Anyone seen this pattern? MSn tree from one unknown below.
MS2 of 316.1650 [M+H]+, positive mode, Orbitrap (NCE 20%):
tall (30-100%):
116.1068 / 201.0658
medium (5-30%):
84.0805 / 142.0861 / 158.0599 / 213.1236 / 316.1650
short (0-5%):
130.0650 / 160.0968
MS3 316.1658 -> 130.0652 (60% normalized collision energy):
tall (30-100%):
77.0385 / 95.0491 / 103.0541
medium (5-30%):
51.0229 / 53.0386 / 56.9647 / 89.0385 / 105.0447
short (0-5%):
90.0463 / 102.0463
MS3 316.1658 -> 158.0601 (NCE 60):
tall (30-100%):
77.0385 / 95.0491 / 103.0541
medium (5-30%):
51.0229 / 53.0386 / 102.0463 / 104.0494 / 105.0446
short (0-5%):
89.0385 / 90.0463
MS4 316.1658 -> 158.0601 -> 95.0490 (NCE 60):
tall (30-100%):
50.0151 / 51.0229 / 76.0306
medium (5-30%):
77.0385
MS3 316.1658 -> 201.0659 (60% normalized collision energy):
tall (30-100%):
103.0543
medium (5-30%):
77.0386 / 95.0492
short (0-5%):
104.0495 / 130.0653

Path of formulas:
C17H22N3O3+ -(C8H14N2O3)-> C9H8N+
C17H22N3O3+ -(C7H14N2O2)-> C10H8NO+ -(C4HN)-> C6H7O+
C17H22N3O3+ -(C6H13NO)-> C11H9N2O2+
- Anyone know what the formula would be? C17H21N3O3
- In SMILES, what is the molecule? COC1CCCN(C(=O)NCc2coc(-c3ccccc3)n2)C1
